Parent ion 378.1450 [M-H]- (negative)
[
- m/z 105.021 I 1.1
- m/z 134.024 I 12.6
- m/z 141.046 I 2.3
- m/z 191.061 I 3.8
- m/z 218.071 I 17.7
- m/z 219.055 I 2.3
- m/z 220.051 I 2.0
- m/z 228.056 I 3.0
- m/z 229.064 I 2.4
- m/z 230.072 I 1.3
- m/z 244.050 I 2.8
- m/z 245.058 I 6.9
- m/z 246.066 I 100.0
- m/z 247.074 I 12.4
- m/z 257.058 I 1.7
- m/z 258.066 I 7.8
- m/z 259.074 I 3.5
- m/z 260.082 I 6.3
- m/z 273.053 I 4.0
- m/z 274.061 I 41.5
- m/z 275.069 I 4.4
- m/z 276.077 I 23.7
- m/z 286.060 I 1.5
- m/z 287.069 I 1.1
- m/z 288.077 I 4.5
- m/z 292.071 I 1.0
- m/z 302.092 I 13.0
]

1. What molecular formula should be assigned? C21H21N3O4
2. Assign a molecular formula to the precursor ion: C21H20N3O4-
3. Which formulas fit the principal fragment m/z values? 302.092 C18H12N3O2-; 288.077 C17H10N3O2-; 276.077 C16H10N3O2-; 274.061 C16H8N3O2-; 260.082 C16H10N3O-; 258.066 C16H8N3O-; 246.066 C15H8N3O-; 228.056 C15H6N3-
4. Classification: Benzodiazines
5. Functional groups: alcohol, methoxy, aniline nitrogen, benzene ring, pyrimidine, alkyne
6. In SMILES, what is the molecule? C#Cc1cccc(Nc2ncnc3cc(OCCOC)c(OCCO)cc23)c1
7. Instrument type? Orbitrap ID-X
8. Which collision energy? NCE 60%
